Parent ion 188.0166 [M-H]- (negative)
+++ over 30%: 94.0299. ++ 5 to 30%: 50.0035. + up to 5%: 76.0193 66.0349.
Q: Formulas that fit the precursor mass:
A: C7H5F2NO3 (+0.7 ppm), C4H10Cl2FN3 (+1.6 ppm), C5H7F4NS (+1.8 ppm)
Q: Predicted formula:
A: C7H5F2NO3
Q: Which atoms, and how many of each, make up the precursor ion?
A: C7H4F2NO3-
Q: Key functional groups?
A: carboxylic acid; pyridine
Q: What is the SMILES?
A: O=C(O)c1cccc(OC(F)F)n1
Q: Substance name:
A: 6-(Difluoromethoxy)picolinic acid
Q: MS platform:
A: Orbitrap ID-X
Q: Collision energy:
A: 60% (normalized)
